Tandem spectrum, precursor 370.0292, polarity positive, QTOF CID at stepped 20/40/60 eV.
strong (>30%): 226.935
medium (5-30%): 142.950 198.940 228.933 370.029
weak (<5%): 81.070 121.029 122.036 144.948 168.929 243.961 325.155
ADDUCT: [M+H]+
NEUTRAL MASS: 369.0212
FORMULA: C15H16BrNO5
RDBE: 8
SMILES: O=C(NC1CCC(C(=O)O)CC1)c1cc2c(cc1Br)OCO2
